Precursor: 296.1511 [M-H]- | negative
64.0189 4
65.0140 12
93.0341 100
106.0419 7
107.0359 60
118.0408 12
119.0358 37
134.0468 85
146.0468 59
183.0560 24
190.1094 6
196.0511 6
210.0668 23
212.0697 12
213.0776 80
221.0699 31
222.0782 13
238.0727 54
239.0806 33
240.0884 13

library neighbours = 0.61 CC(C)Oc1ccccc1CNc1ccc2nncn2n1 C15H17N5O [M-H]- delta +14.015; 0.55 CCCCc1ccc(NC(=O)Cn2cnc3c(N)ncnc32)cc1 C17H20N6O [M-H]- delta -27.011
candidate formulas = C8H23N7O3S (+0.2 ppm), C16H19N5O (-2.0 ppm), C11H19F4N5 (+2.4 ppm), C8H21ClFN9 (-2.9 ppm), C13H28FNOS2 (-4.2 ppm); 9 CHNOPSFCl formulas within 5 ppm
formula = C16H19N5O
groups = phenol; benzene ring; pyrazole; pyrimidine
name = 2OH-BNPP1
smiles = c1(Cc2ccccc2O)nn(C(C)(C)C)c2ncnc(N)c12
instrument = Orbitrap ID-X
collision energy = NCE 60
